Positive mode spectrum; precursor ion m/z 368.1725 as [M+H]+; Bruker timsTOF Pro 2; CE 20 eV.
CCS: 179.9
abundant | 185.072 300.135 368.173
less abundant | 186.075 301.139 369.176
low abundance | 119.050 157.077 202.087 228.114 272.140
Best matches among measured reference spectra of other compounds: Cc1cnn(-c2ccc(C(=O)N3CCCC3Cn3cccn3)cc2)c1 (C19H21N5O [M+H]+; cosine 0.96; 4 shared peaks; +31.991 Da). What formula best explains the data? C19H21N5O3. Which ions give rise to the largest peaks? 300.135 C16H18N3O3+; 228.114 C13H14N3O+; 185.072 C11H9N2O+. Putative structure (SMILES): c1(CC)nnc(C2CN(C(=O)c3ccc(Cn4cccn4)cc3)CCO2)o1.
